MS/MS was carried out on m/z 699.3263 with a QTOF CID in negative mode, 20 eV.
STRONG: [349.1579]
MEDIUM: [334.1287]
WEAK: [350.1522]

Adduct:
[2M-H]-
Deduce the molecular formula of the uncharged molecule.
C18H26N2O3S
Which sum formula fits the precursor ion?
C36H51N4O6S2-
